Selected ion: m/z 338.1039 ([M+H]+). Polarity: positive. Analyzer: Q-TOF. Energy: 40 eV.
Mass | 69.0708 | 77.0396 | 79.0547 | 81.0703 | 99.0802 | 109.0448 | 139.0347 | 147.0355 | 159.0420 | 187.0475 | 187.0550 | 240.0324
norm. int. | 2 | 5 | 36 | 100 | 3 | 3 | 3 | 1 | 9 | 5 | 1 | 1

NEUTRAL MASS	337.0959
PRECURSOR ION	C14H19F3NO3S+
FRAGMENTS	159.0420 C8H6F3+, 81.0703 C6H9+, 79.0547 C6H7+
FORMULA	C14H18F3NO3S
RDBE	5
GROUPS	sulfonamide, benzene ring, trifluoromethyl
SMILES	O=S(=O)(NC1CCCOCC1)c1ccc(CC(F)(F)F)cc1
